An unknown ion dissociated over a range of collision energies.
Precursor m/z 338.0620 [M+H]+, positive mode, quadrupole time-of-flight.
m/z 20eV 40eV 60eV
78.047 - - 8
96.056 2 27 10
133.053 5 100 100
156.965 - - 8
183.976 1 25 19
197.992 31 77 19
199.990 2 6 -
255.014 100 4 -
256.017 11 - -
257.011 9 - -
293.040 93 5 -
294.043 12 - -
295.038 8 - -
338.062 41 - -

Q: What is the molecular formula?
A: C13H16BrN5O
Q: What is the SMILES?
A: CN(Cc1ncnn1C)C(C(N)=O)c1cccc(Br)c1
